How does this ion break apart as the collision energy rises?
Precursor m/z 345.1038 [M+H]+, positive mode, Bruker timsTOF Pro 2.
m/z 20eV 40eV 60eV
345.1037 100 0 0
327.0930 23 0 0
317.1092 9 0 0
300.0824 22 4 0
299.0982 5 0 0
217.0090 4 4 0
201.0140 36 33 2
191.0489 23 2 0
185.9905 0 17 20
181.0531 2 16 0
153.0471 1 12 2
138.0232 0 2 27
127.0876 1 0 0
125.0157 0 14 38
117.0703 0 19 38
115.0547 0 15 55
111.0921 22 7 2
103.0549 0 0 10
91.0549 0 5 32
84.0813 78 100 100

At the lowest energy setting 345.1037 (C15H22ClN2O3S+) is the base peak; at the highest, 84.0813 (C5H10N+) is.
Which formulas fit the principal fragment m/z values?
327.0930 C15H20ClN2O2S+, 300.0824 C14H19ClNO2S+, 201.0140 C9H10ClOS+, 185.9905 C8H7ClOS+, 153.0471 C9H10Cl+, 125.0157 C7H6Cl+, 117.0703 C9H9+, 115.0547 C9H7+
Composition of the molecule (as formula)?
C15H21ClN2O3S
Elucidated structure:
CC(C)c1ccc(Cl)c(S(=O)(=O)NC2CCCCNC2=O)c1
